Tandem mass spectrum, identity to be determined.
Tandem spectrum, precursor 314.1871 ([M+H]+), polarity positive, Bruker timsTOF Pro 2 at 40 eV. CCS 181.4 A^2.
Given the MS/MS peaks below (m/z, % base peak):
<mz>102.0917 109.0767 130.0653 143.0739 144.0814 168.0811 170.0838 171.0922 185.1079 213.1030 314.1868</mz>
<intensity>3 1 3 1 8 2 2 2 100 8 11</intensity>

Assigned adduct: [M+H]+. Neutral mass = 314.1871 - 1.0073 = 313.1798 Da.
At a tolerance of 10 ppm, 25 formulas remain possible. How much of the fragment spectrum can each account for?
C9H25FN7O2P +2.2 ppm, 95%
C18H23N3O2 +2.5 ppm, 98%
C8H21F2N9O2 +3.8 ppm, 98%
C11H20FN9O +7.5 ppm, 96%
Tied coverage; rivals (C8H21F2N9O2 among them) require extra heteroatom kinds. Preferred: C18H23N3O2, +2.5 ppm, RDBE 9.
Consistent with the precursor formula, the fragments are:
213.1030 C13H13N2O+, loss of C5H11NO
185.1079 C12H13N2+, loss of C6H11NO2
102.0917 C5H12NO+, loss of C13H12N2O
In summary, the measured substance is Cc1nn(-c2ccccc2)c(C)c1CC(=O)N1CCOCC1C, of composition C18H23N3O2.
